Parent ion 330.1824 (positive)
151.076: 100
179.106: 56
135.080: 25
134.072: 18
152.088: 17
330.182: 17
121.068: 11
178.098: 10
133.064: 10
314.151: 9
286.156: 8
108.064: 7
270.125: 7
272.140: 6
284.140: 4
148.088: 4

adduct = [M+H]+
formula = C18H23N3O3
precursor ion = C18H24N3O3+
fragments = 314.151 C17H20N3O3+, 286.156 C16H20N3O2+, 270.125 C15H16N3O2+, 178.098 C9H12N3O+, 151.076 C9H11O2+, 135.080 C9H11O+, 134.072 C7H8N3+, 133.064 C9H9O+
rdbe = 9
groups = methoxy, benzene ring, pyridine, morpholine
smiles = COc1ccc(CNc2ccc(N3CCOCC3)nc2)cc1OC
instrument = Bruker timsTOF Pro 2
collision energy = 40 eV
